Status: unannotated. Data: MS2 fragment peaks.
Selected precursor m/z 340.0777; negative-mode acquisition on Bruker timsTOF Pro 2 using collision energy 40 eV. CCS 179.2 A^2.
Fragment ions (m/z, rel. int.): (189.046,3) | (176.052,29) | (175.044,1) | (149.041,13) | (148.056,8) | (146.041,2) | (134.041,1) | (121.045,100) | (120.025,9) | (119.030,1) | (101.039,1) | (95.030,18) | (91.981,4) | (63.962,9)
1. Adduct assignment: [M-H]-
2. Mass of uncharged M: 341.0846
3. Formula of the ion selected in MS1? C14H15FN3O4S-
4. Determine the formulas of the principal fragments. 176.052 C10H7FNO-, 95.030 C6H4F-, 63.962 O2S-
5. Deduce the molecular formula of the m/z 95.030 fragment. C6H4F-
6. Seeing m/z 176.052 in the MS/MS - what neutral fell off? C4H8N2O3S
7. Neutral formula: C14H16FN3O4S
8. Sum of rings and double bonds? 8
9. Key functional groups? amide, sulfonamide, benzene ring, aryl fluoride
10. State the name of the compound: 2-{[3-(4-fluorophenyl)-1,2-oxazol-5-yl]methanesulfonamido}-N,N-dimethylacetamide
11. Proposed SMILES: CN(C)C(=O)CNS(=O)(=O)Cc1cc(-c2ccc(F)cc2)no1
